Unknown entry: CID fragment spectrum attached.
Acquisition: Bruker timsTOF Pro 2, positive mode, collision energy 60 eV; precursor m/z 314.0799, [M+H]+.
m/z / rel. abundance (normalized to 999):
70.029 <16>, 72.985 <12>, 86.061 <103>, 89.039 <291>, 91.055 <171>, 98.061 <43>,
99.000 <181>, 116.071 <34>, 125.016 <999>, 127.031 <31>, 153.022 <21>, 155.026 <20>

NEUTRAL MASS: 313.0717
FRAGMENTS: 125.016 C7H6Cl+; 99.000 C5H4Cl+; 89.039 C7H5+
FORMULA: C14H16ClNO5
GROUPS: carboxylic acid; amide; benzene ring; morpholine; aryl chloride
SMILES: Cc1cc(OCC(=O)N2CCOCC2C(=O)O)ccc1Cl
